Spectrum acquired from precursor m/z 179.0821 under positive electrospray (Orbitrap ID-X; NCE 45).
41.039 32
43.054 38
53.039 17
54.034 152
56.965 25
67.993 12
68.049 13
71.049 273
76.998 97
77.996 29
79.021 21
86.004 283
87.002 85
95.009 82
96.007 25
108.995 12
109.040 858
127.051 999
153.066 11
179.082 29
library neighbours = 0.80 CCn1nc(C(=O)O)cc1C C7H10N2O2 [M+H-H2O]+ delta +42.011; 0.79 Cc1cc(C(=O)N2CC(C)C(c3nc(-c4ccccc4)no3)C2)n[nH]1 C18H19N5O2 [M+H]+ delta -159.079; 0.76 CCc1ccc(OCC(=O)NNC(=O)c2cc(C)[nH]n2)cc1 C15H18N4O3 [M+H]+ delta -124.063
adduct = [M+H-H2O]+
formula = C9H12N2O3
precursor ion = C9H11N2O2+
smiles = OC(=O)c1cc(C2CCCO2)n(C)n1
